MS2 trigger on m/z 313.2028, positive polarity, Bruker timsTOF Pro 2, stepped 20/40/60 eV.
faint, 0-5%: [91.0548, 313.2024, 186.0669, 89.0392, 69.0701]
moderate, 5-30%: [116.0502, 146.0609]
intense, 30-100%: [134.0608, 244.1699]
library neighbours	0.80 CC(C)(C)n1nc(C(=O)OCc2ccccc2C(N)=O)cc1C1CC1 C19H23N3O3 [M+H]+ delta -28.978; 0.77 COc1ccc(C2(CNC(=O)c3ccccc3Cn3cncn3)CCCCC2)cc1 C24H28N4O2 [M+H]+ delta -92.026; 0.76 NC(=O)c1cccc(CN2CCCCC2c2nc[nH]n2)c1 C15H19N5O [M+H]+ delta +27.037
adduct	[M+H]+
formula	C18H24N4O
smiles	CC(C)CC1(CNC(=O)c2ccccc2Cn2cncn2)CC1
